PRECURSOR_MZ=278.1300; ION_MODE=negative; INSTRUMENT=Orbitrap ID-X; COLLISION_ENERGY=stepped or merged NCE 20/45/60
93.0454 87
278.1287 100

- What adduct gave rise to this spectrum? [M-H]-
- Top-ranked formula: C17H17N3O
- Precursor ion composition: C17H16N3O-
- Fragment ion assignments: 93.0454 C5H5N2-
- What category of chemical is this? Organoheterocyclic compounds > Indoles and derivatives > N-alkylindoles
- Substructure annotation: ketone, benzene ring, indole, imidazole
- Assigned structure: Cn1cc(C(=O)C2CCc3nc[nH]c3C2)c2ccccc21
- Which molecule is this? Ramosetron
